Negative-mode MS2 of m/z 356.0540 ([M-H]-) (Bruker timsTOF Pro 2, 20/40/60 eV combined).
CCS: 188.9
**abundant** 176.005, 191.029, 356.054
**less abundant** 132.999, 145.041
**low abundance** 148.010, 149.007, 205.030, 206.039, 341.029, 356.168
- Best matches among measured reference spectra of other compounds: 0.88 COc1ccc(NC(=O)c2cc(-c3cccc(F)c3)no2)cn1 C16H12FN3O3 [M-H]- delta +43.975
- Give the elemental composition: C17H15N3O2S2
- Formula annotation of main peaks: 191.029 C9H7N2OS-; 176.005 C8H4N2OS-; 132.999 C7H3NS-
- Inferred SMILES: COc1cccc(-c2nsc(NC(=O)c3ccccc3SC)n2)c1
